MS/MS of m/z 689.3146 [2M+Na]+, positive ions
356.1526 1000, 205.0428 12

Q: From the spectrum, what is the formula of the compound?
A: C16H23N5OS
Q: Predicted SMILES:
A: Cc1cnc(C(C)CNC(=O)N2CCC(c3cnn(C)c3)C2)s1
Q: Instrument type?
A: Bruker timsTOF Pro 2
Q: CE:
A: 40 eV
Q: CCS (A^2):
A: 256.6
